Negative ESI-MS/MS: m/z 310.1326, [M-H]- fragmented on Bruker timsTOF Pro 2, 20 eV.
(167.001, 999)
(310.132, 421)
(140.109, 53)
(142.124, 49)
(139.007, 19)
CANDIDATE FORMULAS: C15H22ClN3O2 (-0.6 ppm), C13H26FNO2S2 (+3.1 ppm), C11H23FN3O4P (-3.7 ppm), C13H21ClF3N3 (+7.3 ppm), C11H18ClN9 (+8.1 ppm); 27 CHNOPSFCl formulas within 10 ppm
FORMULA: C15H22ClN3O2
FRAGMENTS: 167.001 C7H4ClN2O-, 142.124 C8H16NO-, 140.109 C8H14NO-
GROUPS: alcohol, urea, pyridine, aryl chloride
SMILES: CN(CC1CCCCC1O)C(=O)NCc1ccc(Cl)cn1
